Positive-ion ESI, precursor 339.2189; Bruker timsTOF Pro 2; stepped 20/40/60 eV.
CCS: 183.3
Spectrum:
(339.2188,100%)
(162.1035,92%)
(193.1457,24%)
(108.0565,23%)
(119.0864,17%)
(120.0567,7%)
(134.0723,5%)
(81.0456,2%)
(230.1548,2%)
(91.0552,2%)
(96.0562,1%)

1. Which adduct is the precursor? [M+H]+
2. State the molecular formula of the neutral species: C20H26N4O
3. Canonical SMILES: Cc1cccc(C)c1CC(=O)N(C)CC1CCCN1c1cccnn1
